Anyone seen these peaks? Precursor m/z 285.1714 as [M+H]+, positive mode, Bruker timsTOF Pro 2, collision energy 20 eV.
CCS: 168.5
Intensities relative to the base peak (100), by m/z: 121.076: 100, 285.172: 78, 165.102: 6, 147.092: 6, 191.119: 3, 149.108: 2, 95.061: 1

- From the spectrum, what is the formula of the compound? C16H20N4O
- Report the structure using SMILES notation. Cn1ccc(CN2CCN(c3ccccn3)CC2)cc1=O
